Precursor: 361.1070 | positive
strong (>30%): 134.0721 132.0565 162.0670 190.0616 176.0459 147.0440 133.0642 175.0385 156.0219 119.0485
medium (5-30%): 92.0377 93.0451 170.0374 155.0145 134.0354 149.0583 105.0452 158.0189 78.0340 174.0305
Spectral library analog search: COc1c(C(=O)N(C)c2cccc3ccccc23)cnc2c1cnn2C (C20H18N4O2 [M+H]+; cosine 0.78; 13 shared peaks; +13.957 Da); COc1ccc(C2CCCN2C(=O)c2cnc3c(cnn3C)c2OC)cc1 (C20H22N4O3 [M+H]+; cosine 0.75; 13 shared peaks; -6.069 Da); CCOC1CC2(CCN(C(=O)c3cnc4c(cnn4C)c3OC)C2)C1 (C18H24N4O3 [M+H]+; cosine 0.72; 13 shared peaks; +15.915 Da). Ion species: [M+H]+. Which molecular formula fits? C17H17ClN4O3. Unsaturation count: 11. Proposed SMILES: COc1ccc(N(C)C(=O)c2cnc3c(cnn3C)c2OC)cc1Cl. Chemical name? N-(3-chloro-4-methoxyphenyl)-4-methoxy-N,1-dimethyl-1H-pyrazolo[3,4-b]pyridine-5-carboxamide. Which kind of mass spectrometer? Bruker timsTOF Pro 2. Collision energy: 60 eV. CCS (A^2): 180.7.
